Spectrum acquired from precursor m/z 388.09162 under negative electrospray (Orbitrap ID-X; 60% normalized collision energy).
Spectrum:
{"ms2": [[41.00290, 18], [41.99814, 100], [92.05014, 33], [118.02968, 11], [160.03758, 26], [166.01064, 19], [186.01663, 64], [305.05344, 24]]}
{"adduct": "[M-H]-", "candidate_formulas": "C19H14F3N3O3 (+0.4 ppm), C18H25Cl2NO2S (+1.5 ppm), C11H18F3N5O5S (+2.1 ppm), C27H16ClN (+4.5 ppm); 76 CHNOPSFCl formulas within 5 ppm", "formula": "C19H14F3N3O3", "fragments": "160.03758 C7H5F3N-, 92.05014 C6H6N-, 41.99814 CNO-", "diagnostic_ions": "41.99814 = cyanate", "smiles": "Cc1cc(C(=O)Nc2cccc(C(=O)Nc3cccc(C(F)(F)F)c3)c2)on1"}
